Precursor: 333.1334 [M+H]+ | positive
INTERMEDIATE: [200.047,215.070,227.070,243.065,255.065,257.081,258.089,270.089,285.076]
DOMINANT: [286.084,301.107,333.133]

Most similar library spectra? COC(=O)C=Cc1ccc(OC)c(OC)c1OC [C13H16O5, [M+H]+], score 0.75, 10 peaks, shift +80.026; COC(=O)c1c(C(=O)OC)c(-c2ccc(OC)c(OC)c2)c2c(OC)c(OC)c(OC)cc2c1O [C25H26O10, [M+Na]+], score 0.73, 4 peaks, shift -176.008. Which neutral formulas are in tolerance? C18H20O6 (+0.4 ppm), C12H26Cl2N2O4 (-2.5 ppm), C15H21FO7 (-3.0 ppm); 35 CHNOPSFCl formulas within 5 ppm. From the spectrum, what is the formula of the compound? C18H20O6. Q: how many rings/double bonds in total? 9. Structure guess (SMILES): COC(=O)c1ccc(OC)c(-c2c(OC)cc(OC)cc2OC)c1. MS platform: Orbitrap ID-X, MSn scans merged into one pseudo-MS2. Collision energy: stepped or merged NCE 20/30/40/60.
